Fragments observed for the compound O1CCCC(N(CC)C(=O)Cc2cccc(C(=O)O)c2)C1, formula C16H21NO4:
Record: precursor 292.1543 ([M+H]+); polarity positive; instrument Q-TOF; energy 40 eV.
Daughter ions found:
77.040 26 C6H5+
79.055 37 C6H7+
84.083 62 C5H10N+
85.065 91 C5H9O+
107.050 47 C7H7O+
112.113 99 C7H14N+
119.050 71 C8H7O+
130.124 98 C7H16NO+
134.060 44 C8H8NO+
135.045 999 C8H7O2+
144.047 25 C9H6NO+
162.056 60 C9H8NO2+
190.087 341 C11H12NO2+
292.156 122 C16H22NO4+
